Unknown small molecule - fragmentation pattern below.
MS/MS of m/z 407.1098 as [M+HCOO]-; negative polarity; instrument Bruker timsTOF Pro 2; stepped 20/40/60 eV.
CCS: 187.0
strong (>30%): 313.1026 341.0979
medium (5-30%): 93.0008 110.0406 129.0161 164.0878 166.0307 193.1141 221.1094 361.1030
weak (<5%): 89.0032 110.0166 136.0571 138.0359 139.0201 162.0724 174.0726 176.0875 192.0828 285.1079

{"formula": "C15H20F2N2O4S", "smiles": "CCS(=O)(=O)N1CCC(NC(=O)COc2ccc(F)cc2F)CC1"}
